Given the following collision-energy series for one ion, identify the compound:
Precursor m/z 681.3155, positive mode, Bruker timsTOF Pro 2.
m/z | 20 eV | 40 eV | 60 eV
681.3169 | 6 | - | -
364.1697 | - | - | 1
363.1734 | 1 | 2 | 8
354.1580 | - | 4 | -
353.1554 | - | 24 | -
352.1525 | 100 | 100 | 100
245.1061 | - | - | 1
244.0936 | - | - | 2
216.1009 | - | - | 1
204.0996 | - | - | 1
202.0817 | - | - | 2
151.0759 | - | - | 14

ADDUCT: [2M+Na]+
FORMULA: C19H23NO4
SMILES: COc1ccc(CN(C)C(=O)COc2cccc(C)c2)c(OC)c1
